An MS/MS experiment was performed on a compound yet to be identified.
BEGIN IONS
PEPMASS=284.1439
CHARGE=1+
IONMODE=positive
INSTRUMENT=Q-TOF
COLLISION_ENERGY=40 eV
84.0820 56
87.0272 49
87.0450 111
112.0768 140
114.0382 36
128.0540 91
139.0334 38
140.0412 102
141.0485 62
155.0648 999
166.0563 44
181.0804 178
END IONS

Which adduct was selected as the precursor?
[M+H]+
What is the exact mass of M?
283.1354
Formula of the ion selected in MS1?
C13H22N3O2S+
Which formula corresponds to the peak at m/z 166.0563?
C8H10N2S+
State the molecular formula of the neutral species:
C13H21N3O2S
Suggested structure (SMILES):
CCc1cnc(N2CCN(CCCC(=O)O)CC2)s1
